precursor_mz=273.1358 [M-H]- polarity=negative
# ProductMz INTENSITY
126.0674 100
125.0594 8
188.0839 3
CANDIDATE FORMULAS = C14H18N4O2 (+0.4 ppm), C13H22O6 (+5.2 ppm), C13H23ClN2O2 (-6.3 ppm); 13 CHNOPSFCl formulas within 10 ppm
FORMULA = C14H18N4O2
FRAGMENTS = 126.0674 C5H8N3O-
SMILES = CCCc1nnc(NCc2ccc(NC(C)=O)cc2)o1
INSTRUMENT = Bruker timsTOF Pro 2
COLLISION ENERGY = 20 eV
CCS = 176.7
